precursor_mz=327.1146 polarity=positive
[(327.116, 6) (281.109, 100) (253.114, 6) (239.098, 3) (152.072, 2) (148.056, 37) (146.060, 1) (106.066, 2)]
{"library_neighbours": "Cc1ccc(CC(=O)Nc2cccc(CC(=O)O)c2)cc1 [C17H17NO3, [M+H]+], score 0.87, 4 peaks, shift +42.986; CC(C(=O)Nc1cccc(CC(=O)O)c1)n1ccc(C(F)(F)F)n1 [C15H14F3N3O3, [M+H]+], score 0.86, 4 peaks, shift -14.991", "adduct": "[M+H]+", "formula": "C18H15FN2O3", "smiles": "O=C(O)Cc1cccc(NC(=O)Cc2c[nH]c3ccc(F)cc23)c1", "instrument": "Bruker timsTOF Pro 2", "collision_energy": "20 eV", "ccs": "176.2"}
